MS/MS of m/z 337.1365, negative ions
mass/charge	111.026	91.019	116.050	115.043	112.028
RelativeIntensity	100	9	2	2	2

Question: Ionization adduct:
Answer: [M-H]-
Question: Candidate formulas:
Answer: C20H19FN2O2 (+2.1 ppm), C10H23N6O5P (-8.8 ppm), C11H23ClN6O4 (-9.3 ppm); 54 CHNOPSFCl formulas within 10 ppm
Question: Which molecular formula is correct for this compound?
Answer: C20H19FN2O2
Question: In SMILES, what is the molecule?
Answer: C1CCC(COc2ccc(F)cc2)N1C(=O)c1cccc2cc[nH]c12
Question: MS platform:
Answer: Bruker timsTOF Pro 2
Question: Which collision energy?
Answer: 60 eV
Question: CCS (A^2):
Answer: 177.7
